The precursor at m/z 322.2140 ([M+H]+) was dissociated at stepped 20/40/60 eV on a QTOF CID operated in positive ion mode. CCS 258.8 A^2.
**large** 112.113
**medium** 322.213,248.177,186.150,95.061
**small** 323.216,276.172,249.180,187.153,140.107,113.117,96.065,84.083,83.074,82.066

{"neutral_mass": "321.2052", "precursor_ion": "C17H28N3O3+", "fragments": "248.177 C14H22N3O+; 186.150 C10H20NO2+; 112.113 C7H14N+; 95.061 C5H7N2+; 83.074 C5H9N+", "neutral_losses": "C3H6O2 (C3H6O2 (methyl acetate or propionic acid)) to 248.177", "formula": "C17H27N3O3", "smiles": "CCCC1(C(=O)OCC)CCCN1C(=O)CCc1cnn(C)c1"}
